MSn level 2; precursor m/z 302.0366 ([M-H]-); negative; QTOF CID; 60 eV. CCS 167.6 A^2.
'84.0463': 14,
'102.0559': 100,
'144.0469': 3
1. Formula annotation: C13H15Cl2NO3
2. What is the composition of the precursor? C13H14Cl2NO3-
3. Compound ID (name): 4-[3-(2,4-dichlorophenyl)propanamido]butanoic acid
4. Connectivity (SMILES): O=C(O)CCCNC(=O)CCc1ccc(Cl)cc1Cl
